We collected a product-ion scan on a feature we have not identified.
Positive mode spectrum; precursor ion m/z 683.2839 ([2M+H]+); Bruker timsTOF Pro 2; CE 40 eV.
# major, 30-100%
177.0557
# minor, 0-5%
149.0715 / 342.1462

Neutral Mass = 341.1376
Precursor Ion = C36H39N6O8+
Fragments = 177.0557 C10H9O3+
Formula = C18H19N3O4
Groups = carboxylic acid; amide; benzene ring; pyrazole
Smiles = O=C(NC(C(=O)O)c1ccc2c(c1)CCO2)c1n[nH]c2c1CCCC2
